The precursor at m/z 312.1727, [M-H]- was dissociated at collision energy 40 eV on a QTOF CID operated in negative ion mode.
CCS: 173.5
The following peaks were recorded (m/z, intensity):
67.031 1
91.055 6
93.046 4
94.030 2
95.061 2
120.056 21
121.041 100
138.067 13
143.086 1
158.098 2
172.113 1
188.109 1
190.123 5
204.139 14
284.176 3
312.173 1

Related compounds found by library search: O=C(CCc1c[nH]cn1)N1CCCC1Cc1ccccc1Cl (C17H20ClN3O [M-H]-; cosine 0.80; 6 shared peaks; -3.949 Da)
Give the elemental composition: C18H23N3O2
What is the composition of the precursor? C18H22N3O2-
Interpret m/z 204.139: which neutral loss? C5H4N2O
Connectivity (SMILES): C(Cc1c[nH]cn1)C(=O)N1CCCC1(CO)Cc1ccccc1
